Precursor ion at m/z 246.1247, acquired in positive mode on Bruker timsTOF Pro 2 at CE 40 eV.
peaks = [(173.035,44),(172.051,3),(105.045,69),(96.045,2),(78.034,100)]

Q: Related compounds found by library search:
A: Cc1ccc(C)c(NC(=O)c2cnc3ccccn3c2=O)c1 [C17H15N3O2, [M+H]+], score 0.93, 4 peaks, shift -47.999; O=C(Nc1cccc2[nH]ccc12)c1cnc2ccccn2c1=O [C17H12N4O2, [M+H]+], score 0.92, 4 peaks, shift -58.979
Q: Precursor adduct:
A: [M+H]+
Q: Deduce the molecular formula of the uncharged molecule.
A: C13H15N3O2
Q: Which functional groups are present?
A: amide; pyridine; pyrimidine
Q: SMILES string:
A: CCC(C)NC(=O)c1cnc2ccccn2c1=O
